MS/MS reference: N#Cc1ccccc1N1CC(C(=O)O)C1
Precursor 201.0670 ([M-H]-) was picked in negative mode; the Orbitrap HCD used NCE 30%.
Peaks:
<5% | 141.0457; 155.0613; 201.0667
5-30% | 71.0137; 102.0348; 116.0380; 117.0458; 130.0661; 157.0769; 171.0562
>30% | 41.0031
